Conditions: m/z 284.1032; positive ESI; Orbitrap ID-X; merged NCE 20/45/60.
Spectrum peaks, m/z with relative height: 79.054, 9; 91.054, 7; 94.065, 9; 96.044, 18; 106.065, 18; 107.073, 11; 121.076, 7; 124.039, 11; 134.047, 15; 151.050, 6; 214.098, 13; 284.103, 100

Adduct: [M+H]+
Neutral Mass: 283.0957
Precursor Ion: C15H14N3O3+
Fragments: 91.054 C7H7+; 79.054 C6H7+
Formula: C15H13N3O3
Groups: phenol, benzene ring
Smiles: Cc1ccc(-n2c(-c3ccc(O)cc3O)n[nH]c2=O)cc1
